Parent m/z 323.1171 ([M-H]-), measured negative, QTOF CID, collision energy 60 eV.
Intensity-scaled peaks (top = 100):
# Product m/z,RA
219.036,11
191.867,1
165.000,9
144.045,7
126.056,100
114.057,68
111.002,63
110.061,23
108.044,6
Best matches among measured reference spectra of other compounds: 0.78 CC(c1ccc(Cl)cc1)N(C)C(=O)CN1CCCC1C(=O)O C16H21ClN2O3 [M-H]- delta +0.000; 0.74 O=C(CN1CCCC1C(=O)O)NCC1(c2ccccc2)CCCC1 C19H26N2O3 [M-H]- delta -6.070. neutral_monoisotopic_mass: 324.1241. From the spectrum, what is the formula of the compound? C16H21ClN2O3. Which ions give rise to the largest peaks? 219.036 C11H8ClN2O-, 126.056 C6H8NO2-, 114.057 C5H8NO2-, 111.002 C6H4Cl-, 110.061 C6H8NO-. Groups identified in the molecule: carboxylic acid, amide, tertiary amine, benzene ring, pyrrolidine, aryl chloride. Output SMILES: CCC(NC(=O)CN1CCCC1C(=O)O)c1ccc(Cl)cc1.
